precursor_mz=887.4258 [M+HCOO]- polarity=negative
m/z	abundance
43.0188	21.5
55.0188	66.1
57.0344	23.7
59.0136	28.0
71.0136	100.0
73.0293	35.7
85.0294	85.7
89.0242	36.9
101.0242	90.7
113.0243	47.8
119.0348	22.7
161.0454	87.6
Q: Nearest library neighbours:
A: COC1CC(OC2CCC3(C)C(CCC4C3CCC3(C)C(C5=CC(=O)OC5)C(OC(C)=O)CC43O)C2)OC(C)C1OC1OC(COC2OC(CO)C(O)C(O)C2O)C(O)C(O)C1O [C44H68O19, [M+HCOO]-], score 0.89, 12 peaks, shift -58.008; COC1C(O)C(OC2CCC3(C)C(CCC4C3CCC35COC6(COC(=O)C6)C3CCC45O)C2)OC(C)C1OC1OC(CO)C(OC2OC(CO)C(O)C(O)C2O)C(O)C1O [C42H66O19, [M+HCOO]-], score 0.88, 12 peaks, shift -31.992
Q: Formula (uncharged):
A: C42H66O17
Q: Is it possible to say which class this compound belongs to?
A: Steroid lactones
Q: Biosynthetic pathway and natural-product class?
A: Terpenoids / Steroids
Q: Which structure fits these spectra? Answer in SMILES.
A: COC1CC(OC2CCC3(C)C(CCC4C3CCC3(C)C(C5=CC(=O)OC5)CCC43O)C2)OC(C)C1OC1OC(COC2OC(CO)C(O)C(O)C2O)C(O)C(O)C1O
Q: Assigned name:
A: Echujin
Q: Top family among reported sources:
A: Apocynaceae
Q: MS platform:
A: Orbitrap ID-X, MSn scans merged into one pseudo-MS2
Q: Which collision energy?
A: NCE 20/30/40/60 merged
